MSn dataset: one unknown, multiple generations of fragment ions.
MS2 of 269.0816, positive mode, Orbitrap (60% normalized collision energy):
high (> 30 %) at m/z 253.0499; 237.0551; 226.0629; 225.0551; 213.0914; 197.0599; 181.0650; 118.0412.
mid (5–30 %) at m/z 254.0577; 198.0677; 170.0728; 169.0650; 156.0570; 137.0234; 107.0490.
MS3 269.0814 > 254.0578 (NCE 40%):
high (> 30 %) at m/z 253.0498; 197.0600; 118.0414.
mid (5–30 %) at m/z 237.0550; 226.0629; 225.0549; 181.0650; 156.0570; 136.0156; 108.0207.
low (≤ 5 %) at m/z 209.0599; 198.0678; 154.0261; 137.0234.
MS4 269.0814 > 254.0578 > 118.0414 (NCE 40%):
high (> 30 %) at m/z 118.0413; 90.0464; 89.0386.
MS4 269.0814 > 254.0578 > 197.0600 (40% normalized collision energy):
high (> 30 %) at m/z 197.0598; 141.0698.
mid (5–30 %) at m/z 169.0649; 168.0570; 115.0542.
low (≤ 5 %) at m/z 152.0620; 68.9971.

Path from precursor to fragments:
C16H13O4+ -(CH3)-> C15H10O4+ -(C7H4O3)-> C8H6O+
Adduct: [M+H]+. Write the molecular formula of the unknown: C16H12O4. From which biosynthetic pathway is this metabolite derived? Shikimates and Phenylpropanoids; Isoflavonoids. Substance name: formononetin. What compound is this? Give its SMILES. COc1ccc(-c2coc3cc(O)ccc3c2=O)cc1. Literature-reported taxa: Trifolium pratense, Dalbergia odorifera, Sophora flavescens, Dalbergia spruceana and 139 more.
